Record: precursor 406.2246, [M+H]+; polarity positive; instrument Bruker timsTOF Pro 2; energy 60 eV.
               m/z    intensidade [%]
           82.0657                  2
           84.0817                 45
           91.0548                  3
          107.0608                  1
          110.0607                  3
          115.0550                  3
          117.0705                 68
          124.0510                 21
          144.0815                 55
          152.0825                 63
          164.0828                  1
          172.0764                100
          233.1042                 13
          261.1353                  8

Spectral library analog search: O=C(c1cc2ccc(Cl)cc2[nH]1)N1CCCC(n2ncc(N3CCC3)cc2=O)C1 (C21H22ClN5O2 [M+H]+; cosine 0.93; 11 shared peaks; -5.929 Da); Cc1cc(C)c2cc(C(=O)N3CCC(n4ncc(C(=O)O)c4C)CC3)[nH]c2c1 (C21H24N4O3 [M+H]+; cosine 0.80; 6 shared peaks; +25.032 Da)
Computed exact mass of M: 405.2165
Chemical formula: C23H27N5O2
Output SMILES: Cc1cc(C)c2cc(C(=O)N3CCCC(n4ncc(N5CCC5)cc4=O)C3)[nH]c2c1
